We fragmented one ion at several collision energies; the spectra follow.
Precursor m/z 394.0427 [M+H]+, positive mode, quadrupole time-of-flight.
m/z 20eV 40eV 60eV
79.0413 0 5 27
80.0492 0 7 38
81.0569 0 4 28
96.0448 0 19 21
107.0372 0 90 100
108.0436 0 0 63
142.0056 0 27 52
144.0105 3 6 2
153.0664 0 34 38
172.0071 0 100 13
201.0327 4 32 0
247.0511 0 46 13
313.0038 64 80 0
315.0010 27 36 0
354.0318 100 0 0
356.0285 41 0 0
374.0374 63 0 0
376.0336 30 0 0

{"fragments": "374.0374 C14H14ClFN3O4S+, 354.0318 C14H13ClN3O4S+, 313.0038 C12H10ClN2O4S+, 201.0327 C7H9N2O3S+, 142.0056 C6H5ClNO+, 108.0436 C6H6NO+, 81.0569 C5H7N+, 80.0492 C5H6N+", "formula": "C14H14ClF2N3O4S", "smiles": "CNC(=O)c1cc(S(=O)(=O)Nc2ccc(OC(F)F)c(Cl)c2)cn1C"}
